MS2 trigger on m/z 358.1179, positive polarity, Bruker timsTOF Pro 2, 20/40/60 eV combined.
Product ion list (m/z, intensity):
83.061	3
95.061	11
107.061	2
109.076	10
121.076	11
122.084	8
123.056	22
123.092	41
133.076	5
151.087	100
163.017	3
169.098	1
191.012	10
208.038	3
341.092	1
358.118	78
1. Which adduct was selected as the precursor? [M+H]+
2. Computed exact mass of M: 357.1100
3. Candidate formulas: C11H13F2N9O3 (-0.9 ppm), C16H15F4N3O2 (+1.6 ppm), C12H23NO9S (+3.6 ppm), C14H20FN5OS2 (+3.6 ppm), C11H16FN9O2S (-7.1 ppm); 94 CHNOPSFCl formulas within 10 ppm
4. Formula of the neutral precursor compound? C16H15F4N3O2
5. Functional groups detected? amide; benzene ring; imidazole; trifluoromethyl; aryl fluoride
6. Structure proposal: Cc1c[nH]c(C2(NC(=O)c3cc(C(F)(F)F)ccc3F)CCOC2)n1
7. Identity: 2-fluoro-N-[3-(4-methyl-1H-imidazol-2-yl)oxolan-3-yl]-5-(trifluoromethyl)benzamide
